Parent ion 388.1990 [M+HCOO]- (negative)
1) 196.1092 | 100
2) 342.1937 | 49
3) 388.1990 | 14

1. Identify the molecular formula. C18H25N5O2
2. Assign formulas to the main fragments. 342.1937 C18H24N5O2-; 196.1092 C9H14N3O2-
3. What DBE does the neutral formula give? 9
4. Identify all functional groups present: lactam, urea, pyrimidine
5. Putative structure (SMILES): O=C1CCC(NC(=O)NCCc2cnc(C3CC3)nc2)C2(CCC2)N1
6. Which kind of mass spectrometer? Bruker timsTOF Pro 2
7. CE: 20 eV
8. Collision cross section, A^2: 197.3
